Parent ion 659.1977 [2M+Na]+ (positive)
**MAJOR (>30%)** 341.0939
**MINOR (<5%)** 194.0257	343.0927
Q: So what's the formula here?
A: C16H18N2O3S
Q: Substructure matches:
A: carboxylic acid, amide, benzene ring, thiazole
Q: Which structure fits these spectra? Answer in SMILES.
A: CC(C)c1nc(C(=O)NCC(C(=O)O)c2ccccc2)cs1
Q: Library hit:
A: 2-phenyl-3-{[2-(propan-2-yl)-1,3-thiazol-4-yl]formamido}propanoic acid
Q: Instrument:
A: Bruker timsTOF Pro 2
Q: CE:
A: 40 eV
Q: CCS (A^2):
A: 260.9
